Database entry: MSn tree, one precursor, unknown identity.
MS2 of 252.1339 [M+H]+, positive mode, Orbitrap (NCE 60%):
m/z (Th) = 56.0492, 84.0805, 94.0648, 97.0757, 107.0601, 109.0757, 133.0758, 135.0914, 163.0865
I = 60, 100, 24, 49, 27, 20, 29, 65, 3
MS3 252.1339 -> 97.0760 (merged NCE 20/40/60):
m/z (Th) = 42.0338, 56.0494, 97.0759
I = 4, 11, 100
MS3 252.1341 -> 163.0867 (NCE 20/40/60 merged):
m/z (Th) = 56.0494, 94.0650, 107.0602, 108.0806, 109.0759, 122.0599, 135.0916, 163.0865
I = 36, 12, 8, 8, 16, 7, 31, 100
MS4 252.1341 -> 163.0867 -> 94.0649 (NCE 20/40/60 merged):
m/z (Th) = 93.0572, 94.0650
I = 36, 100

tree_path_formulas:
C12H18N3O3+ -(C7H9NO3)-> C5H9N2+
C12H18N3O3+ -(C3H7NO2)-> C9H11N2O+ -(C3H3NO)-> C6H8N+
Formula: C12H17N3O3
Smiles: CCN1C(=O)CC(C(=O)O)C1c1cnn(C)c1C
